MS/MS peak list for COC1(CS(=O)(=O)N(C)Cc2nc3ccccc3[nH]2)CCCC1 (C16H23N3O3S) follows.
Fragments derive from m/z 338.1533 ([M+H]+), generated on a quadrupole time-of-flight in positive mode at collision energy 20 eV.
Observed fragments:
131.061 : 290
162.103 : 99
208.054 : 24
211.123 : 52
242.166 : 76
306.128 : 999
308.126 : 72
338.154 : 286
